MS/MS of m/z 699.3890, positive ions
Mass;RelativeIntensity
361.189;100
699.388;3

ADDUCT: [2M+Na]+
FORMULA: C21H26N2O2
PRECURSOR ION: C42H52N4NaO4+
FRAGMENTS: 361.189 C21H26N2NaO2+
INSTRUMENT: Bruker timsTOF Pro 2
COLLISION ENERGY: 20 eV
CCS: 264.3
